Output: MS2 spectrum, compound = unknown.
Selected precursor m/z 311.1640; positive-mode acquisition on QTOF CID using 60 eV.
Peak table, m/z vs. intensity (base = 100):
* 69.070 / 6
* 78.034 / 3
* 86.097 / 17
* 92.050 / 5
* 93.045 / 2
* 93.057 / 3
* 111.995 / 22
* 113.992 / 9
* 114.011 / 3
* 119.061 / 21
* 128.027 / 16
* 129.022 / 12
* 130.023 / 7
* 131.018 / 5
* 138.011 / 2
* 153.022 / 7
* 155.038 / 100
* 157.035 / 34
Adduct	[M+H]+
Neutral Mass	310.1560
Fragments	155.038 C7H8ClN2+; 119.061 C7H7N2+; 111.995 C5H3ClN+
Diagnostic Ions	86.097 = leucine/isoleucine immonium
Formula	C15H23ClN4O
Smiles	CC(CC)C(N)C(=O)N1CCN(c2ncccc2Cl)CC1
